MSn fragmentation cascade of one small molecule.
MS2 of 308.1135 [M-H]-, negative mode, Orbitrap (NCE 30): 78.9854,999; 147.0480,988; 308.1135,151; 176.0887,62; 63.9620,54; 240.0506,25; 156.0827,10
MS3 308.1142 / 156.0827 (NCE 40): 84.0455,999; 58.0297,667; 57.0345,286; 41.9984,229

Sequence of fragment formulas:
C13H20F2NO3S-, minus C5H9FO2S gives C8H11FNO-
What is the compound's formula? C13H21F2NO3S
Please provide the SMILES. C1CCCC1S(=O)(=O)CC(=O)NC1CCC(F)(F)CC1
